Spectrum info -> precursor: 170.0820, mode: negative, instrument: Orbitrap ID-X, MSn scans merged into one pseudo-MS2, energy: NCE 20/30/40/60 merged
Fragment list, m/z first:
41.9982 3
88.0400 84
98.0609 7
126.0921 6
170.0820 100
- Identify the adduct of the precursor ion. [M-H]-
- Possible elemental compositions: C8H13NO3 (-1.6 ppm)
- What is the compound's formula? C8H13NO3
- Which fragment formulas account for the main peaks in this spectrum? 126.0921 C7H12NO-; 98.0609 C5H8NO-; 88.0400 C3H6NO2-; 41.9982 CNO-
- Diagnostic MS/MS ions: 41.9982 = cyanate
- Which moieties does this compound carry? carboxylic acid; amide
- Top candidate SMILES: CC(NC(=O)C1CCC1)C(=O)O
- Compound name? 2-(cyclobutylformamido)propanoic acid
